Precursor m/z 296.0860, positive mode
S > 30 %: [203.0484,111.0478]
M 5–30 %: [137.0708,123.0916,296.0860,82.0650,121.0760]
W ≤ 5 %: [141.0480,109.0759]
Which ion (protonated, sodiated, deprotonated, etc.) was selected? [M+H]+. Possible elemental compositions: C13H14FN3O2S (-1.2 ppm), C7H13F4N3O5 (-1.4 ppm), C8H17F4N3S2 (-4.3 ppm); 22 CHNOPSFCl formulas within 5 ppm. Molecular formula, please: C13H14FN3O2S. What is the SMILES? O=S(=O)(Nc1ccc(F)cc1)c1cn2c(n1)CCCC2. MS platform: Orbitrap ID-X. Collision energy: NCE 30%.
